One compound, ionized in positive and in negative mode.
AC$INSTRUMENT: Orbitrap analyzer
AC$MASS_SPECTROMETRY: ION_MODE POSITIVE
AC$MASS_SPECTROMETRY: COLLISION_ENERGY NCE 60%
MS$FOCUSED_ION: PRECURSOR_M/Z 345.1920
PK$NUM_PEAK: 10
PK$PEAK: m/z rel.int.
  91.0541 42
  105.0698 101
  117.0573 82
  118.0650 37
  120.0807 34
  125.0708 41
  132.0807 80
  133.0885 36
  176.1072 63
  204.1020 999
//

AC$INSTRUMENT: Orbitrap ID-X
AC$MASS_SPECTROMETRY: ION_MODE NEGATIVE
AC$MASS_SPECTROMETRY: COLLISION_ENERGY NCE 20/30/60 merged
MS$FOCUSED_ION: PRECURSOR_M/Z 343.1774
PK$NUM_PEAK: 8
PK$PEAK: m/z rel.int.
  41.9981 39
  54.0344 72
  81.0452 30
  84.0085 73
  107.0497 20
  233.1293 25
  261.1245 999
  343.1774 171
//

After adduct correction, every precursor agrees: 344.1847 from 345.1920 as [M+H]+, 344.1847 from 343.1774 as [M-H]-.
Formula: C18H24N4O3
Fragments: from the [M+H]+ precursor, 204.1020 C12H14NO2+, 176.1072 C11H14NO+, 132.0807 C9H10N+, 117.0573 C8H7N+, 91.0541 C7H7+
Smiles: Cc1cc(C(=O)NCC(O)c2ccnn2C)ccc1N1CCOCC1
